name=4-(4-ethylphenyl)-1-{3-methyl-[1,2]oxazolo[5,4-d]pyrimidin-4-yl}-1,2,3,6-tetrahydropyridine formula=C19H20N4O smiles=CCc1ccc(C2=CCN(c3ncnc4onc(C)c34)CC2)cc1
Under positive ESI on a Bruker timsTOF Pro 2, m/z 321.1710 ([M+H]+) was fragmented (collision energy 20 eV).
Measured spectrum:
mz=321.172 int=51 C19H21N4O+ / mz=290.130 int=20 C18H16N3O+ / mz=171.118 int=8 C13H15+ / mz=163.062 int=100 C7H7N4O+
CCS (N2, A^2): 184.8
